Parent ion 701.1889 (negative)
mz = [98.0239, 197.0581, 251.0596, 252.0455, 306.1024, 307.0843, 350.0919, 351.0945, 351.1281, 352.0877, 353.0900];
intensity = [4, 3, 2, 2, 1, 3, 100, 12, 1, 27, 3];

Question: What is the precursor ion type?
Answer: [2M-H]-
Question: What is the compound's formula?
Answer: C16H18ClN3O4
Question: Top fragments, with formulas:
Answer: 350.0919 C16H17ClN3O4-; 98.0239 C4H4NO2-
Question: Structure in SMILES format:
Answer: C1(C(=O)NCC2COC(=O)N2)CC(=O)N(C)C1c1cccc(Cl)c1
Question: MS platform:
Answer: Bruker timsTOF Pro 2
Question: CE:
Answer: 40 eV
Question: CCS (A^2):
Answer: 251.9
